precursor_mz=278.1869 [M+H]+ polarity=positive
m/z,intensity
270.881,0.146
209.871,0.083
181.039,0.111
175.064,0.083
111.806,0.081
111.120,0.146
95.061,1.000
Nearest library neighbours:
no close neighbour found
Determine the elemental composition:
C15H23N3O2
State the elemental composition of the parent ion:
C15H24N3O2+
Product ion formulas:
95.061 C5H7N2+
Any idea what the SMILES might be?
Nc1cc(CN2CCOC(COCC3CC3)C2)ccn1
MS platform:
Bruker timsTOF Pro 2
Energy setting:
40 eV
